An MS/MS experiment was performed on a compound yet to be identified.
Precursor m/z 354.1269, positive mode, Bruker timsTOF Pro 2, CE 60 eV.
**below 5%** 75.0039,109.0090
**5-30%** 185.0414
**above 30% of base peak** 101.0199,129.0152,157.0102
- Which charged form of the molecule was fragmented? [M+H]+
- Formula: C16H17F2N3O4
- Report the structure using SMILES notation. CCOc1ccc(F)c(C(=O)N2CC(O)CC2c2nc(C)no2)c1F
- Give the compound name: (3S,5R)-1-(3-ethoxy-2,6-difluorobenzoyl)-5-(3-methyl-1,2,4-oxadiazol-5-yl)pyrrolidin-3-ol
